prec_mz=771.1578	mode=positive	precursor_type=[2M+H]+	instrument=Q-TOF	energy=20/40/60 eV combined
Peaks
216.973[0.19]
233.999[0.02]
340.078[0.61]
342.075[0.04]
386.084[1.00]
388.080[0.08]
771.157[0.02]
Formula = C17H20ClNO5S
Smiles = CS(=O)(=O)c1ccc(Cl)c(C(=O)N2C(C(=O)O)CC3CCCCC32)c1
